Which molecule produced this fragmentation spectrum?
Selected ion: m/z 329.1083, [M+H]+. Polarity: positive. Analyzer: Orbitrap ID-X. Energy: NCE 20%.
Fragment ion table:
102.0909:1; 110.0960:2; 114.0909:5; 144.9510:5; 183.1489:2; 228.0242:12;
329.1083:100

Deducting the [M+H]+ adduct from the precursor gives 329.1083 - 1.0073 = 328.1010 Da.
Accurate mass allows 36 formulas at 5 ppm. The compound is C15H21ClN2O2S (-0.6 ppm, 6 rings plus double bonds).
Product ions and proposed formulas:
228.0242 C10H11ClNOS+, loss of C5H11NO
144.9510 C5H2ClOS+, loss of C10H20N2O
114.0909 C6H12NO+, loss of C9H10ClNOS
Substructures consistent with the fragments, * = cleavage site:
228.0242 *C1CCN(C(=O)c2ccc(Cl)s2)CC1
144.9510 *C(=O)c1ccc(Cl)s1
114.0909 *C(*)N1CCC(OC)C1
Match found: C15H21ClN2O2S / C1CC(N2CCC(OC)C2)CCN1C(=O)c1ccc(Cl)s1
